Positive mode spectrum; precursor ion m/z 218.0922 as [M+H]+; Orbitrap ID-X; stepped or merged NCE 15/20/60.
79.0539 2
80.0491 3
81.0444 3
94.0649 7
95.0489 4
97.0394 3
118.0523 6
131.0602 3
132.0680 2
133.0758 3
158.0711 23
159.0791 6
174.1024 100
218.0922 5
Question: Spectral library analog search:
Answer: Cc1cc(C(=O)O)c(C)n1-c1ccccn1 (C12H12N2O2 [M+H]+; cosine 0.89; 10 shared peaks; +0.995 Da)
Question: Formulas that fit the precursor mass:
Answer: C11H11N3O2 (-0.9 ppm), C8H15ClF3N (+1.9 ppm), C6H12ClN7 (+3.0 ppm)
Question: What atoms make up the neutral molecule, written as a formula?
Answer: C11H11N3O2
Question: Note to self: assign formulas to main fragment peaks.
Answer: 174.1024 C10H12N3+, 158.0711 C9H8N3+, 94.0649 C6H8N+
Question: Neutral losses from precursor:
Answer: CO2 (carbon dioxide) to 174.1024
Question: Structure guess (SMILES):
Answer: Cc1cc(C(=O)O)c(C)n1-c1ncccn1
